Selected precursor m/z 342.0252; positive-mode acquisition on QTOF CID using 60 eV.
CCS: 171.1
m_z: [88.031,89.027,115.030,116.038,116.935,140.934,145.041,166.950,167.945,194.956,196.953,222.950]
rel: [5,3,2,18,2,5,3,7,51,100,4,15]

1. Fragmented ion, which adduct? [M+H]+
2. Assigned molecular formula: C13H13BrFN3O2
3. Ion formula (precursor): C13H14BrFN3O2+
4. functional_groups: amide; alcohol; pyridine; pyrrolidine; pyrazole; aryl bromide
5. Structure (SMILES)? O=C(c1ccc2c(Br)cnn2c1)N1CCC(F)(CO)C1
